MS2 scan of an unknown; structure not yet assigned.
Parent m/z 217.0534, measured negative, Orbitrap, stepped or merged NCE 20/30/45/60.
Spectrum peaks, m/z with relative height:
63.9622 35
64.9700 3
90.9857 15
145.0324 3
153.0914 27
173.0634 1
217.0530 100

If [M-H]- is correct, the neutral compound is 217.0534 + 1.0073 = 218.0607 Da.
6 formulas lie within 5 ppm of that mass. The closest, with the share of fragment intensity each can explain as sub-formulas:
C10H7FN4O +1.3 ppm, 3%
C12H11ClN2 -1.8 ppm, 0%
C9H14O4S -2.8 ppm, 100%
C7H8F2N4O2 -3.9 ppm, 4%
Evidence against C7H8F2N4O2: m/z 63.9622 is matched only by O2S- from C9H14O4S.
On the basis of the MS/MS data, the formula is C9H14O4S (-2.8 ppm; 3 rings and double bonds).
So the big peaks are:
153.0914 C9H13O2-, loss of sulfur dioxide (O2S)
90.9857 C2H3O2S-, loss of C7H10O2
64.9700 HO2S-, loss of C9H12O2
63.9622 O2S-, loss of C9H13O2
Give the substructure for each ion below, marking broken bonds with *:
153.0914 *C1CCC(*)CC(C)(C(=O)O)C1
Record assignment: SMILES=C1C2CCC(CC1(C)C(=O)O)S2(=O)=O; formula=C9H14O4S
